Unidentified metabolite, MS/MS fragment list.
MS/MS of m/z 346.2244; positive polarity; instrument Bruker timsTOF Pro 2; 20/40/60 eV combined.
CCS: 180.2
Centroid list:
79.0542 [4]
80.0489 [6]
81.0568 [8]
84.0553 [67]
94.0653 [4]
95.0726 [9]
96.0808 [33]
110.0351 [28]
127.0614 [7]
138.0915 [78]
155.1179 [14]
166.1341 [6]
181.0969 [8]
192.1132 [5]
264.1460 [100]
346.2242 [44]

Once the [M+H]+ adduct is accounted for, M = 346.2244 - 1.0073 = 345.2171 Da.
Accurate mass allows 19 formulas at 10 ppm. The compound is C18H27N5O2 (+1.9 ppm, 8 rings plus double bonds).
Explaining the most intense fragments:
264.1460 C12H18N5O2+, loss of C6H10
138.0915 C8H12NO+, loss of C10H16N4O
110.0351 C4H4N3O+, loss of C14H24N2O
96.0808 C6H10N+, loss of C12H18N4O2
84.0553 C3H6N3+, loss of C15H22N2O2
Structure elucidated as Cc1noc(C)c1CC(C)NC(=O)Nc1ccnn1C1CCCCC1; its formula is C18H27N5O2.
